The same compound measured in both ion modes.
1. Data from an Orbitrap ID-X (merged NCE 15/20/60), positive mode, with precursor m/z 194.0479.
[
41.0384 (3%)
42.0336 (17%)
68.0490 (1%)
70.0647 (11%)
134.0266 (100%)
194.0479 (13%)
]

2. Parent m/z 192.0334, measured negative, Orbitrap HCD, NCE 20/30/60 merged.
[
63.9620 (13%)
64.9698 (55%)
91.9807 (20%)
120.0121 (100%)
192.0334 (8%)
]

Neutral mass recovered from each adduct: 193.0406 from 194.0479 as [M+H]+, 193.0407 from 192.0334 as [M-H]-.
Formula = C6H11NO4S
Fragments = from the [M+H]+ precursor, 134.0266 C4H8NO2S+, 70.0647 C4H8N+, 42.0336 C2H4N+, 41.0384 C3H5+
Smiles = O=C(O)CCN1CCCS1(=O)=O
